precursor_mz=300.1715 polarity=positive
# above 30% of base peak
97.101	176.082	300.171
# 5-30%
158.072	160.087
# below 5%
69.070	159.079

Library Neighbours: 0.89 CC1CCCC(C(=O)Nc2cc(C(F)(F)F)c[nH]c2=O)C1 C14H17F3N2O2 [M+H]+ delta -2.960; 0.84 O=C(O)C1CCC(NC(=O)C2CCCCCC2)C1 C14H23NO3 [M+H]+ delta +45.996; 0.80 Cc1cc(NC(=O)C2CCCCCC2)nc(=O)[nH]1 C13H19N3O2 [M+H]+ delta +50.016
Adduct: [M+H]+
Neutral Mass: 299.1634
Candidate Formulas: C15H26NO3P (-2.7 ppm), C17H21N3O2 (+2.8 ppm), C11H23F2N3O4 (-4.8 ppm), C10H18FN9O (+8.0 ppm); 21 CHNOPSFCl formulas within 10 ppm
Formula: C17H21N3O2
Precursor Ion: C17H22N3O2+
Fragments: 176.082 C9H10N3O+; 160.087 C9H10N3+; 158.072 C9H8N3+; 97.101 C7H13+
Rdbe: 9
Groups: amide; benzene ring
Smiles: CCC1(c2nc(-c3ccccc3NC(C)=O)no2)CCCC1
Name: N-{2-[5-(1-ethylcyclopentyl)-1,2,4-oxadiazol-3-yl]phenyl}acetamide
Instrument: Bruker timsTOF Pro 2
Collision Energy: 20 eV
Ccs: 174.4
